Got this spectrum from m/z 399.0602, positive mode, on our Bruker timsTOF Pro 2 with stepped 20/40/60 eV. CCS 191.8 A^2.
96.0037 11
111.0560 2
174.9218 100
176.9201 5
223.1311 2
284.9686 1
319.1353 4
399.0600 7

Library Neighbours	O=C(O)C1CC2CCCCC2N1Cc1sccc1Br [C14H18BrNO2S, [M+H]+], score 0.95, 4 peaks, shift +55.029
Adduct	[M+H]+
Formula	C14H19BrN6OS
Fragments	319.1353 C14H19N6OS+; 174.9218 C5H4BrS+; 96.0037 C5H4S+
Neutral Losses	BrH (hydrogen bromide) to 319.1353
Smiles	NCCn1cc(C(=O)N2CCN(Cc3ccc(Br)s3)CC2)nn1
